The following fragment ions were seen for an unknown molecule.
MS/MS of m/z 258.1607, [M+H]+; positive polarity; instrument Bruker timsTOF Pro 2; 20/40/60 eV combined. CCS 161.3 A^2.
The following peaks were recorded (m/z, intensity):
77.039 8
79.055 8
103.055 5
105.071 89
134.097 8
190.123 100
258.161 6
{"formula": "C15H19N3O", "groups": "amide; benzene ring; imidazole", "smiles": "C(CCNC(=O)Cc1ccc(C)cc1)n1ccnc1"}
